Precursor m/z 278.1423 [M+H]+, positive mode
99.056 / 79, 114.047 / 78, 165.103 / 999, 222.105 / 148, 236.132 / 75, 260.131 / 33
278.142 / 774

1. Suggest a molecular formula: C13H16FN5O
2. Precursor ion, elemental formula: C13H17FN5O+
3. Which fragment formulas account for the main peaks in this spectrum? 165.103 C9H13N2O+, 114.047 C4H5FN3+, 99.056 C4H7N2O+
4. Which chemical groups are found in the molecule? pyrimidine; aryl fluoride
5. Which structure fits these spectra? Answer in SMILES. Cc1nnc(CC2CCC(Nc3ncc(F)cn3)C2)o1
6. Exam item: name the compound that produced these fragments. 5-fluoro-N-[(1S,3R)-3-[(5-methyl-1,3,4-oxadiazol-2-yl)methyl]cyclopentyl]pyrimidin-2-amine
7. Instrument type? Bruker timsTOF Pro 2
8. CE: 20 eV
